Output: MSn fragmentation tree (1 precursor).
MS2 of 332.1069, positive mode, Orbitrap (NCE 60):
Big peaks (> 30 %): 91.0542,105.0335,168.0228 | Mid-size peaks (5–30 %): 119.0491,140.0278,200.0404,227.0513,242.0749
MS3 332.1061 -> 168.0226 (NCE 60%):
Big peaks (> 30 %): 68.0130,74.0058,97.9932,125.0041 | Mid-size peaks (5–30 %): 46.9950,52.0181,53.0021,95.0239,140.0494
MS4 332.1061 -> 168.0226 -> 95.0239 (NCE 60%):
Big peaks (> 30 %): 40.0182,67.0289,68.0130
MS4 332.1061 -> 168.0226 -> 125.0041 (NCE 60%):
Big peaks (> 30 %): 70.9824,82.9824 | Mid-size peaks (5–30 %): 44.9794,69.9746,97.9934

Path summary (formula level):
C16H18N3O3S+ -(C10H12O2)-> C6H6N3OS+ -(C2H3O)-> C4H3N3S+
So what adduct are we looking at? [M+H]+
What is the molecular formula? C16H17N3O3S
Annotated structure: CCOC(=O)c1cnc(SC)nc1NCC(=O)c1ccccc1
